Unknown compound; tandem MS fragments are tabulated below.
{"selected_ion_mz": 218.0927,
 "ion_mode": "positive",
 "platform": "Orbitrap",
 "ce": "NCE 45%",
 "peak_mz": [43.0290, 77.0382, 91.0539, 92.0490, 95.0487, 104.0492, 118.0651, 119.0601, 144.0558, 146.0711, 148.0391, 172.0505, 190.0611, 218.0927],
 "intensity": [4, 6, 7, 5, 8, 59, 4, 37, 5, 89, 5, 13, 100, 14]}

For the [M+H]+ case the neutral comes to 218.0927 - 1.0073 = 217.0854 Da.
Formula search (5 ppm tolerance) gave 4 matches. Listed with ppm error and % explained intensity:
C11H11N3O2 +1.4 ppm, 100%
C6H14F3N3S -2.9 ppm, 33%
C8H12FN3O3 -3.9 ppm, 9%
C8H15ClF3N +4.2 ppm, 29%
Anyone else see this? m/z 146.0711 fits C8H8N3+ from C11H11N3O2 but nothing from C6H14F3N3S.
Fragments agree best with C11H11N3O2, which has 8 rings plus double bonds and a +1.4 ppm error.
Consistent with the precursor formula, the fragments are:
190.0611 C9H8N3O2+, loss of ethylene (C2H4)
172.0505 C9H6N3O+, loss of C2H6O
146.0711 C8H8N3+, loss of C3H4O2
144.0558 C8H6N3+, loss of C3H6O2
95.0487 C6H7O+, loss of C5H5N3O
77.0382 C6H5+, loss of C5H7N3O2; phenyl
Proposed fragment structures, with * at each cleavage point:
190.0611 *n1cnnc1-c1ccc(C(=O)O)cc1
172.0505 *C(=O)c1ccc(-c2nncn2*)cc1
146.0711 *c1ccc(-c2nncn2*)cc1
144.0558 *c1ccc(-c2nncn2*)cc1
Which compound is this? 4-(4-ethyl-4H-1,2,4-triazol-3-yl)benzoic acid, C11H11N3O2, SMILES c1(-c2nncn2CC)ccc(C(=O)O)cc1.
Similar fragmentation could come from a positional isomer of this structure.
